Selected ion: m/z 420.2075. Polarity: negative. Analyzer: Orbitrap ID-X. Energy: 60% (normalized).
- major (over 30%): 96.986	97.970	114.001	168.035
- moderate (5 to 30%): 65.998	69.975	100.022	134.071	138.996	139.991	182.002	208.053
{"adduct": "[M-H]-", "candidate_formulas": "C20H31N5O3S (0.0 ppm), C15H31F4N5O2S (+3.1 ppm), C19H35NO7S (+3.2 ppm), C25H28FN3O2 (-4.2 ppm); 42 CHNOPSFCl formulas within 5 ppm", "formula": "C20H31N5O3S", "class": "N-arylamides", "smiles": "CCCCNC(=O)C1CCN(c2nc(NC(C)=O)c(C(=O)N3CCCC3)s2)CC1", "name": "N-BUTYL-1-[4-ACETAMIDO-5-(PYRROLIDINE-1-CARBONYL)-1,3-THIAZOL-2-YL]PIPERIDINE-4-CARBOXAMIDE"}
